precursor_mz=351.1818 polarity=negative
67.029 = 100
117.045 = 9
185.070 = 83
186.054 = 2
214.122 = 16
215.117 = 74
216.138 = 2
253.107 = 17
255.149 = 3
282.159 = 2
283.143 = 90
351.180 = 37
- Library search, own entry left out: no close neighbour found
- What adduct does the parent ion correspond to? [M-H]-
- Formulas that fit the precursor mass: C15H25ClN8 (0.0 ppm), C20H32OS2 (-1.1 ppm), C16H29FO7 (-1.9 ppm), C20H24N4O2 (-2.4 ppm), C18H23F3N4 (+4.5 ppm); 20 CHNOPSFCl formulas within 5 ppm
- What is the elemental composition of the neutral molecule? C20H24N4O2
- Can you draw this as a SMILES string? Cc1oc(-c2ccc(NC(=O)CC(C)(C)C)cc2)nc1Cn1cccn1
- What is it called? 3,3-DIMETHYL-N-(4-{5-METHYL-4-[(1H-PYRAZOL-1-YL)METHYL]-1,3-OXAZOL-2-YL}PHENYL)BUTANAMIDE
- Instrument: Orbitrap ID-X
- Which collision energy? NCE 45%
